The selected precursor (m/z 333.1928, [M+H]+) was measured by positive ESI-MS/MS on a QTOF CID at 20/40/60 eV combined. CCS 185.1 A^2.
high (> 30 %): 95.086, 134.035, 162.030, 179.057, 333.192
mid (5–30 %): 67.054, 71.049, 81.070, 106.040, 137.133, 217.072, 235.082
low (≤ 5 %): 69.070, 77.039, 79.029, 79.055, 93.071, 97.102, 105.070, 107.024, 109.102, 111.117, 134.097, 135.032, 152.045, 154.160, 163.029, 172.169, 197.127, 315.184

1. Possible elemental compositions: C17H24N4O3 (+2.1 ppm), C17H27ClF2N2 (+7.3 ppm), C14H25F5N2O (-9.6 ppm); 24 CHNOPSFCl formulas within 10 ppm
2. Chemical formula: C17H24N4O3
3. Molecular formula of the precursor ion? C17H25N4O3+
4. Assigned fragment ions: 179.057 C7H7N4O2+; 162.030 C7H4N3O2+; 134.035 C6H4N3O+; 95.086 C7H11+; 81.070 C6H9+
5. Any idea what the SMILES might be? CCC(CC)C1CC(NC(=O)c2ccc3[nH]c(=O)[nH]c3n2)CCO1
